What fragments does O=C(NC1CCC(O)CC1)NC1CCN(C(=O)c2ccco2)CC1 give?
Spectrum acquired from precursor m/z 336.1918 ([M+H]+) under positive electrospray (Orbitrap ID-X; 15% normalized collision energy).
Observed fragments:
(116.107, 10%);(178.086, 11%);(195.113, 100%);(221.092, 7%);(336.191, 3%)
